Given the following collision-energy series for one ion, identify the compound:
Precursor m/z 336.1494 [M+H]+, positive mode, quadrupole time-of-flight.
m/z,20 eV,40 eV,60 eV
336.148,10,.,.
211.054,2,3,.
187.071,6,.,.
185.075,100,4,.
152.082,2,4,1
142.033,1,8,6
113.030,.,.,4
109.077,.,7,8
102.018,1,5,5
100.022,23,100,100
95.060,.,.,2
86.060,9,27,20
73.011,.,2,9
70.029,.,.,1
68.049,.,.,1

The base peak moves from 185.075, C8H13N2OS+, at the lowest energy to 100.022, C4H6NS+, at the highest.
- Identify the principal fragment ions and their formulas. 185.075 C8H13N2OS+, 100.022 C4H6NS+, 86.060 C4H8NO+
- Empirical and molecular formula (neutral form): C15H21N5O2S
- Output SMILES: Cc1csc(C2COCCN2C(=O)NCCc2ccnn2C)n1
- Library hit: 3-(4-methyl-1,3-thiazol-2-yl)-N-[2-(1-methyl-1H-pyrazol-5-yl)ethyl]morpholine-4-carboxamide
